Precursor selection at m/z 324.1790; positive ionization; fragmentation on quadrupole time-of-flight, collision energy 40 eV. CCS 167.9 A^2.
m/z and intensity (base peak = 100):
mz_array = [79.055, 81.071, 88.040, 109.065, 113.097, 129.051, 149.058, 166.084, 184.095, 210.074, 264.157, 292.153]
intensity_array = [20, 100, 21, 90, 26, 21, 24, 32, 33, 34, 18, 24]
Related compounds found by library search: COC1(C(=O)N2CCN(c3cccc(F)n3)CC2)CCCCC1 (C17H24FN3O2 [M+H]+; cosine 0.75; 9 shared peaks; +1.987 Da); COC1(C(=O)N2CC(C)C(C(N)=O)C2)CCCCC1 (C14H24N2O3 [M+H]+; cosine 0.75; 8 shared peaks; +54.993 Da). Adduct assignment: [M+H]+. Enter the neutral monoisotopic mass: 323.1708. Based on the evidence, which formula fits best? C15H24F3NO3. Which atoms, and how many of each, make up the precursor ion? C15H25F3NO3+. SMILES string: COC1(C(=O)N2CCCC(O)(C(F)(F)F)CC2)CCCCC1.
